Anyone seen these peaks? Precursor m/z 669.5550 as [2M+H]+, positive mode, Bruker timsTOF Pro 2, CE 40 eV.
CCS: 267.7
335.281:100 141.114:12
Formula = C19H34N4O
Fragments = 335.281 C19H35N4O+, 141.114 C6H13N4+
Smiles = CCC(C)(C)C1CCC(CC(=O)NCC(C)c2nncn2C)CC1
